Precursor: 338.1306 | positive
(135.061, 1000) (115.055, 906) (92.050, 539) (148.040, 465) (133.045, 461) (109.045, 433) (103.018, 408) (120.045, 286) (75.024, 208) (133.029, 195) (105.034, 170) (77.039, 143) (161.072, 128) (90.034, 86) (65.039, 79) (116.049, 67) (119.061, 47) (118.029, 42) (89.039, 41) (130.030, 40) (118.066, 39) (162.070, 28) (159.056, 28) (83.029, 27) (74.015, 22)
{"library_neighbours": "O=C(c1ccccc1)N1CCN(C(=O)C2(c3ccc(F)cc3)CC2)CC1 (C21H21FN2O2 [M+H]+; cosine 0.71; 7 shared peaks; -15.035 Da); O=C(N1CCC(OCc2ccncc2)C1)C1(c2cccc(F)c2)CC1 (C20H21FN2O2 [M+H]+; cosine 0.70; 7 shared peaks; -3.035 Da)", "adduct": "[M+H]+", "neutral_mass": "337.1227", "candidate_formulas": "C11H18ClF2N7O (+1.1 ppm), C13H24ClN3O3S (+1.9 ppm), C19H16FN3O2 (+2.0 ppm), C12H24N3O4PS (+2.4 ppm), C9H17F2N9OS (-3.4 ppm); 62 CHNOPSFCl formulas within 10 ppm", "formula": "C19H16FN3O2", "diagnostic_ions": "109.045 = fluorobenzyl, 105.034 = benzoyl, 77.039 = phenyl", "smiles": "Cc1nnc(-c2cccc(C(=O)NC3CCc4ccc(F)cc43)c2)o1", "instrument": "Bruker timsTOF Pro 2", "collision_energy": "60 eV", "ccs": "191.3"}
